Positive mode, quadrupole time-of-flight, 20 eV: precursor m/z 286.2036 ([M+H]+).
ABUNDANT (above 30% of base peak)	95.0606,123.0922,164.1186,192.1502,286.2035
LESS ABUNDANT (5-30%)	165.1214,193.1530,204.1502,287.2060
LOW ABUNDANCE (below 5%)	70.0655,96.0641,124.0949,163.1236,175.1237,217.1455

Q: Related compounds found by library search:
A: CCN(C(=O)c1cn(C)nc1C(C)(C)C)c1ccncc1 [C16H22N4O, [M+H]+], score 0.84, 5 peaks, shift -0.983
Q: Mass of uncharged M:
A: 285.1953
Q: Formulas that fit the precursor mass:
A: C13H24FN5O (-0.6 ppm), C15H28ClN3 (-3.0 ppm), C16H23N5 (+3.4 ppm), C15H27NO4 (+8.1 ppm); 6 CHNOPSFCl formulas within 10 ppm
Q: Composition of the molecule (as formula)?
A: C16H23N5
Q: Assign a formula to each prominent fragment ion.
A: 204.1502 C12H18N3+, 192.1502 C11H18N3+, 175.1237 C11H15N2+, 164.1186 C9H14N3+, 123.0922 C7H11N2+, 95.0606 C5H7N2+, 70.0655 C4H8N+
Q: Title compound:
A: 2-{1-[(3-methyl-1H-pyrazol-4-yl)methyl]pyrrolidin-2-yl}-4,5,6,7-tetrahydro-1H-1,3-benzodiazole
Q: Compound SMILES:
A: n1c(C2CCCN2Cc2c[nH]nc2C)[nH]c2c1CCCC2
